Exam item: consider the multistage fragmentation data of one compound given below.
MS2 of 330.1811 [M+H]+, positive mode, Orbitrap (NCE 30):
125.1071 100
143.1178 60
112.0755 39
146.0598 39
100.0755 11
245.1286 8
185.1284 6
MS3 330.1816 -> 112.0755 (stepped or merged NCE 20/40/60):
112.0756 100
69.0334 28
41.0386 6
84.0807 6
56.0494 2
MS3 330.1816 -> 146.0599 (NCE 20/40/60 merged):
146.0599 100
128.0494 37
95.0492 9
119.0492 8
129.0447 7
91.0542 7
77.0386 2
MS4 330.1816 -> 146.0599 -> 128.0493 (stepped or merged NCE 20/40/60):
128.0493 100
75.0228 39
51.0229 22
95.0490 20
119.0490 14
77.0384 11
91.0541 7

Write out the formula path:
C18H24N3O3+ -(C12H14N2O2)-> C6H10NO+
C18H24N3O3+ -(C9H16N2O2)-> C9H8NO+ -(H2O)-> C9H6N+
What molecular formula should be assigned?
C18H23N3O3
Top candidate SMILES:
CN(CCN1CCCC1=O)C(=O)CC1CC(=O)Nc2ccccc21
Which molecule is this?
N-methyl-2-(2-oxo-1,2,3,4-tetrahydroquinolin-4-yl)-N-[2-(2-oxopyrrolidin-1-yl)ethyl]acetamide
